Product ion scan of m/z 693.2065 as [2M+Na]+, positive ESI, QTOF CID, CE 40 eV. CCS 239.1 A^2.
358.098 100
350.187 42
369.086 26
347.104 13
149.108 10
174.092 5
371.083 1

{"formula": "C16H15F2N3O3", "groups": "lactam, imide, urea, benzene ring, pyrrolidine, aryl fluoride", "smiles": "O=C1C(N2C(=O)C3CCCN3C2=O)CCN1c1c(F)cccc1F", "name": "(7aS)-2-[1-(2,6-difluorophenyl)-2-oxopyrrolidin-3-yl]-hexahydro-1H-pyrrolo[1,2-c]imidazole-1,3-dione"}
